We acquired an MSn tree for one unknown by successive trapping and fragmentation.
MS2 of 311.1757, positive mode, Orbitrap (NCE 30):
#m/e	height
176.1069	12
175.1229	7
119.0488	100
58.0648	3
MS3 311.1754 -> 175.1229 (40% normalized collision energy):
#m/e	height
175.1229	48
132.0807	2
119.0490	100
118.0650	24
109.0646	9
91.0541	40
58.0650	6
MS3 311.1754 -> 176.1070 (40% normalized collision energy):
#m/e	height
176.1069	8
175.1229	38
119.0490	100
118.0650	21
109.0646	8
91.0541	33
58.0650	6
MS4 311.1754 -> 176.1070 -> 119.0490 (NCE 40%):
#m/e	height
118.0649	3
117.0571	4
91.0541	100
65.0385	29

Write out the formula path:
C19H23N2O2+ -(C8H8O2)-> C11H15N2+
C19H23N2O2+ -(C8H9NO)-> C11H14NO+ -(C3H7N)-> C8H7O+
1. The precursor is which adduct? [M+H]+
2. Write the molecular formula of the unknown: C19H22N2O2
3. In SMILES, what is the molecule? Cc1ccccc1C(=O)NCC(C)NC(=O)c1ccccc1C
